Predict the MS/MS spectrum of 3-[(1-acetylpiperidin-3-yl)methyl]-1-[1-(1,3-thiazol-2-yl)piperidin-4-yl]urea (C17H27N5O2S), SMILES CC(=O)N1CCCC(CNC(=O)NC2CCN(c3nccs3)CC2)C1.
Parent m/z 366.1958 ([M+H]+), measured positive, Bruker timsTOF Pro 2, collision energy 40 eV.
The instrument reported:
strong (>30%): 98.097 113.018 140.108 141.103 167.065 183.114 184.091 210.071
